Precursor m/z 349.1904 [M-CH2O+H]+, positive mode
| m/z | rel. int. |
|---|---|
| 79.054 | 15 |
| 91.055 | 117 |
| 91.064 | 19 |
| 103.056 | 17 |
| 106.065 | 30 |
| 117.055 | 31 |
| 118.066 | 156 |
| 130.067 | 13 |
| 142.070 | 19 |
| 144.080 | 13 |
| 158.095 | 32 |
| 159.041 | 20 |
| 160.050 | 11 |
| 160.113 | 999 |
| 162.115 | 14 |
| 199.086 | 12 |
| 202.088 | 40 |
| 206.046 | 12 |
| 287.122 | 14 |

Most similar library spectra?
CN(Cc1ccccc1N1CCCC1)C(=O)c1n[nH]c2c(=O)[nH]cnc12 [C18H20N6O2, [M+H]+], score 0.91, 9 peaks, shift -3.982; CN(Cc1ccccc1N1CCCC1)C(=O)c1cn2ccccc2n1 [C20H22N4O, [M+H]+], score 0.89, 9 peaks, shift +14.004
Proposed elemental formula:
C23H26N2O3
Exam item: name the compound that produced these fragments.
3-(methoxymethyl)-N-methyl-N-{[2-(pyrrolidin-1-yl)phenyl]methyl}-1-benzofuran-2-carboxamide
SMILES:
C(OC)c1c(C(=O)N(C)Cc2ccccc2N2CCCC2)oc2ccccc12
MS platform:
Bruker timsTOF Pro 2
Which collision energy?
stepped 20/40/60 eV
Collision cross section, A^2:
183.7
